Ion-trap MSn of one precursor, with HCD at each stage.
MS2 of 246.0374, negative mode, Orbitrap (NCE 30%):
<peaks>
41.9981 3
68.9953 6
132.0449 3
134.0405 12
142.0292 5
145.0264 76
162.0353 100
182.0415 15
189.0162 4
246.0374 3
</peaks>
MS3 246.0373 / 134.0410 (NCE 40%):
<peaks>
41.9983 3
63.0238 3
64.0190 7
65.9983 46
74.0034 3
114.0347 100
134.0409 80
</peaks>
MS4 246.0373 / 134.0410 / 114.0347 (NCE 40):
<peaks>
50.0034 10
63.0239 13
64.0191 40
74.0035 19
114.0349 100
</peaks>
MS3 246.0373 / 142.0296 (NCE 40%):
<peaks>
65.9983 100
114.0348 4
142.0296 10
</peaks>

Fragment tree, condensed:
C10H7F3NO3-, minus CH3F3O2 gives C9H4NO-
ADDUCT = [M-H]-
FORMULA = C10H8F3NO3
SMILES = O=C(O)CNC(=O)c1ccccc1C(F)(F)F
NAME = 2-{[2-(trifluoromethyl)phenyl]formamido}acetic acid
